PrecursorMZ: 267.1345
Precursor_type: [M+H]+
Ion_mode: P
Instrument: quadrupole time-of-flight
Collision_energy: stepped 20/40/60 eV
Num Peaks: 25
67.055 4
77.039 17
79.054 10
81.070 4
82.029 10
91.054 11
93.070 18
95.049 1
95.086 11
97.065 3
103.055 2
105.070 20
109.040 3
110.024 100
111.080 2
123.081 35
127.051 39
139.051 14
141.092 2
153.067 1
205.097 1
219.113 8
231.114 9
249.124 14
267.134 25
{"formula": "C13H18N2O4", "smiles": "Cc1nc(C(=O)NC2CC(O)C23CCOCC3)co1"}
